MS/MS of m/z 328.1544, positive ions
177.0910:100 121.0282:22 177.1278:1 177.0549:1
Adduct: [M+H]+
Formula: C19H21NO4
Fragments: 177.0910 C11H13O2+, 121.0282 C7H5O2+
Smiles: COC(=O)c1ccccc1NC(=O)c1ccc(OCC(C)C)cc1
Instrument: Orbitrap ID-X
Collision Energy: NCE 20
